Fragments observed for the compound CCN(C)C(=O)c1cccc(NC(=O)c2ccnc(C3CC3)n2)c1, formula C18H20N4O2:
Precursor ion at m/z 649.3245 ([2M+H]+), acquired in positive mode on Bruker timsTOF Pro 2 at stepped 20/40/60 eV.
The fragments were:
high [over 30%]: 266.093 [C15H12N3O2+] / 325.167 [C18H21N4O2+]
mid [5 to 30%]: 307.155 [C18H19N4O+]
low [up to 5%]: 119.061 [C7H7N2+]
CCS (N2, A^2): 252.2
